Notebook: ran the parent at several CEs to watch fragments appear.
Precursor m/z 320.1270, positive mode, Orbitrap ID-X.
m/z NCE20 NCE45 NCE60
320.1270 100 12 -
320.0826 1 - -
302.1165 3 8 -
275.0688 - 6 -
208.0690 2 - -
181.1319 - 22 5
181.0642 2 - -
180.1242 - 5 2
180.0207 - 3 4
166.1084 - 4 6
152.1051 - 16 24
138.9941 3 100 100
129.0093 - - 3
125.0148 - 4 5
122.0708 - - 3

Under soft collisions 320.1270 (C15H19ClN5O+) leads; under hard collisions 138.9941 (C7H4ClO+) leads.
Ion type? [M+H]+. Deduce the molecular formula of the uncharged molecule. C15H18ClN5O. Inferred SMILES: CN(C)c1ncc(NC(=O)c2ccccc2Cl)c(N(C)C)n1.
